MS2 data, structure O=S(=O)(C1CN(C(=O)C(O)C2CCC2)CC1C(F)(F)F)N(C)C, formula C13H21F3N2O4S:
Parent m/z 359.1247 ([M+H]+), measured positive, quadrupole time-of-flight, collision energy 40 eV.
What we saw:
peak_list = [(67.055, 2), (91.036, 3), (95.050, 9), (98.041, 6), (138.053, 78), (166.085, 40), (202.015, 100), (209.091, 31), (247.073, 25)]
